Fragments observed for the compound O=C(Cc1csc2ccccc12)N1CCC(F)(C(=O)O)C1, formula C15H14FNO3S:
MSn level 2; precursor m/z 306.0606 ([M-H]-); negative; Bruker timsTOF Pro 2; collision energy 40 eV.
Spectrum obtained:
147.0268 / 1.00 "C9H7S-", 132.0463 / 0.99 "C5H7FNO2-", 112.0396 / 0.76 "C5H6NO2-", 146.0192 / 0.25 "C9H6S-", 173.0068 / 0.03 "C10H5OS-", 101.0392 / 0.03,
68.0504 / 0.02 "C4H6N-"
CCS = 175.2
